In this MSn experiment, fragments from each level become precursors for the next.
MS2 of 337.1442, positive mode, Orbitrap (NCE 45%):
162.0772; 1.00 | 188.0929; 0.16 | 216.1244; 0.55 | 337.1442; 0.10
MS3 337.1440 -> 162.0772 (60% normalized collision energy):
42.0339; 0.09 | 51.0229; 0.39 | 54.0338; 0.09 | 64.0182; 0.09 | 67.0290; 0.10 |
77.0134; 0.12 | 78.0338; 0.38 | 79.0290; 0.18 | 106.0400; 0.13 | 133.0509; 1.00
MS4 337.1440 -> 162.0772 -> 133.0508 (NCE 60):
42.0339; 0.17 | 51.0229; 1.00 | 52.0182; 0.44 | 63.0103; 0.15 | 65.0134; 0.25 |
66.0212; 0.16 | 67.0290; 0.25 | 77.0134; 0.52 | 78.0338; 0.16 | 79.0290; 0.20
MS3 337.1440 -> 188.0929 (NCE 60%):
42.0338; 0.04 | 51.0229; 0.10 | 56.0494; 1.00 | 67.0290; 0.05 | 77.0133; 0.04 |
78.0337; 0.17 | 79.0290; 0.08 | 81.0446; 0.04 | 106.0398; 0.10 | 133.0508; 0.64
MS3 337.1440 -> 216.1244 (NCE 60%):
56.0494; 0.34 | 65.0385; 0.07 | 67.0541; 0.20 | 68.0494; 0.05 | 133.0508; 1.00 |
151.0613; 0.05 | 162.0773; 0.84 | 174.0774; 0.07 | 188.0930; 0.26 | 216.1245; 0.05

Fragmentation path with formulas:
C14H21N6O2S+ -(C7H13NO2S)-> C7H8N5+ -(CH3N)-> C6H5N4+
C14H21N6O2S+ -(C5H11NO2S)-> C9H10N5+
C14H21N6O2S+ -(C3H7NO2S)-> C11H14N5+
What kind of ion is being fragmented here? [M+H]+
What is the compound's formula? C14H20N6O2S
SMILES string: Cn1ncc2c(N3CCC(NS(=O)(=O)C4CC4)CC3)ncnc21
